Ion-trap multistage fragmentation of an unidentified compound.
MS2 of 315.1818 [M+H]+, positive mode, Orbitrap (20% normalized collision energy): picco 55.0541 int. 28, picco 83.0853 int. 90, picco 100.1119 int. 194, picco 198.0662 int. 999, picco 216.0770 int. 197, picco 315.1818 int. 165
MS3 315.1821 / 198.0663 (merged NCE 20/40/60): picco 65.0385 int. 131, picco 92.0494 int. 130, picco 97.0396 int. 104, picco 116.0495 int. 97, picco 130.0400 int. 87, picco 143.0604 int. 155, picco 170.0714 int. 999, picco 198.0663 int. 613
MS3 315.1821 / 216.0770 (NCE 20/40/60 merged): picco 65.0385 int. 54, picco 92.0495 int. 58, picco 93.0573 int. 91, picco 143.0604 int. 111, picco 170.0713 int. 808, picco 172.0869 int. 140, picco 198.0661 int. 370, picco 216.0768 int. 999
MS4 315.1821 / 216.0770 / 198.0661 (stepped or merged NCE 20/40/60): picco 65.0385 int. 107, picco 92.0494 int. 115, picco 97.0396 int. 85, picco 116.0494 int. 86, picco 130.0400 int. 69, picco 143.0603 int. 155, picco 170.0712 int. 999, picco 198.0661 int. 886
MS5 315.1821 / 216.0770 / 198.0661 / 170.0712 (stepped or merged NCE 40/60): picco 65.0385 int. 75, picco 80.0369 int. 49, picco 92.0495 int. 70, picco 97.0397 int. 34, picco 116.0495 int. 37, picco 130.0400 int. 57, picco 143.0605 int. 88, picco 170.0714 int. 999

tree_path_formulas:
C17H23N4O2+, minus C6H15NO gives C11H8N3O+
formula: C17H22N4O2
smiles: CCC(C)C(CO)NC(=O)c1cccc(Nc2ncccn2)c1
